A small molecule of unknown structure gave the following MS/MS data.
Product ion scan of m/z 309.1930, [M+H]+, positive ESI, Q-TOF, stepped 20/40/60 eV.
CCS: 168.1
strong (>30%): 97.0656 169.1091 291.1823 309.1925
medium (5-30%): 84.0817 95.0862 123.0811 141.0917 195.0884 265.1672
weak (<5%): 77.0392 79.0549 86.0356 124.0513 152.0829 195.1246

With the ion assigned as [M+H]+, the free molecule has mass 309.1930 - 1.0073 = 308.1857.
Mass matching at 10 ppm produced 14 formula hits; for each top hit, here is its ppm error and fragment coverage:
C12H25FN4O4 -0.8 ppm, 99%
C13H29N2O4P -2.5 ppm, 97%
C15H24N4O3 +2.9 ppm, 100%
Most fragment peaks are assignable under C15H24N4O3, so it is kept (+2.9 ppm, RDBE 6).
MS2 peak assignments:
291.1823 C15H23N4O2+, loss of water (H2O)
265.1672 C13H21N4O2+, loss of C2H4O
195.0884 C8H11N4O2+, loss of C7H14O
169.1091 C7H13N4O+, loss of C8H12O2
97.0656 C6H9O+, loss of C9H16N4O2
95.0862 C7H11+, loss of C8H14N4O3
84.0817 C5H10N+, loss of C10H15N3O3; tetrahydropyridinium (piperidine type)
These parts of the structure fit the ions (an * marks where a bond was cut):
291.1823 *C(C)C(C)C(C(=O)N1CCC(n2cn[nH]c2=O)CC1)C(*)C
195.0884 *C(=O)N1CCC(n2cn[nH]c2=O)CC1
169.1091 *N1CCC(n2cn[nH]c2=O)CC1
84.0817 *C1CCN(*)CC1
The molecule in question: 4-[1-(2,4,5-trimethyloxolane-3-carbonyl)piperidin-4-yl]-4,5-dihydro-1H-1,2,4-triazol-5-one (C15H24N4O3), SMILES CC1OC(C)C(C(=O)N2CCC(n3cn[nH]c3=O)CC2)C1C.
Chiral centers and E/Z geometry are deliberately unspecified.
